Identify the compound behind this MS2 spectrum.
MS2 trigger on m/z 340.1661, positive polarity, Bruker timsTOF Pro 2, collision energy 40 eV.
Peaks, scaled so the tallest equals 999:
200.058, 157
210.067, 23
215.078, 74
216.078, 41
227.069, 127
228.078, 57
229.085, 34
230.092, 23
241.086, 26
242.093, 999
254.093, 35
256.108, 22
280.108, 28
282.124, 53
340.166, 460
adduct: [M+H]+
formula: C19H21N3O3
smiles: COc1cc(OC)c2ncc(C#N)c(N3CCC4OCCC4C3)c2c1
name: 4-[(3aS,7aR)-octahydrofuro[3,2-c]pyridin-5-yl]-6,8-dimethoxyquinoline-3-carbonitrile
